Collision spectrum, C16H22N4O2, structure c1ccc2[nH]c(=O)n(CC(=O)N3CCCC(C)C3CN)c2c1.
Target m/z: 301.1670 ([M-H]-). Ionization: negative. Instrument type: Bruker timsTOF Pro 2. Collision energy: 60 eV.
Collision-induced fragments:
117.045 100 <C7H5N2->, 145.041 80 <C8H5N2O->, 132.033 52 <C7H4N2O->, 133.041 32 <C7H5N2O->, 147.056 4 <C8H7N2O->, 118.030 2 <C7H4NO->
CCS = 173.4
